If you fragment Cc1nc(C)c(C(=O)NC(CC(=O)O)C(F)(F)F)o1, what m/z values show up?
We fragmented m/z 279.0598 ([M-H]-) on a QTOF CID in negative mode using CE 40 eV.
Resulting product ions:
[68.9956,0.04]
[95.0113,0.21]
[96.0454,1.00]
[105.0451,0.03]
[121.0402,0.08]
[133.0401,0.07]
[139.0512,0.11]
[147.0553,0.13]
[153.0466,0.06]
[175.0504,0.11]
[195.0560,0.07]
[215.0623,0.04]
